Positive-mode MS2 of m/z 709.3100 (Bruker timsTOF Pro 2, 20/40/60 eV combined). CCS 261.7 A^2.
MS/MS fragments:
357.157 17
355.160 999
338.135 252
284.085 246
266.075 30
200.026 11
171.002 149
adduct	[2M+H]+
formula	C18H24ClFN2O2
fragments	266.075 C14H14ClFNO+
name	2-[1-(3-chloro-2-fluoro-4-methylbenzoyl)piperidin-4-yl]oxan-4-amine
smiles	Cc1ccc(C(=O)N2CCC(C3CC(N)CCO3)CC2)c(F)c1Cl
